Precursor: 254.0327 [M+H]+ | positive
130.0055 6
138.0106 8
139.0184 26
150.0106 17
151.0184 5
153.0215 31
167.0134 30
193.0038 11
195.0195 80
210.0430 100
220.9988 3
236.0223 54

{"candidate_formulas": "C10H8ClN3O3 (0.0 ppm), C7H12Cl2F3NO (+2.4 ppm), C5H11ClF3N3OS (-3.6 ppm); 14 CHNOPSFCl formulas within 5 ppm", "formula": "C10H8ClN3O3", "smiles": "c1(-n2nc(OC)cc2C(=O)O)ncccc1Cl", "instrument": "Orbitrap ID-X", "collision_energy": "NCE 30"}
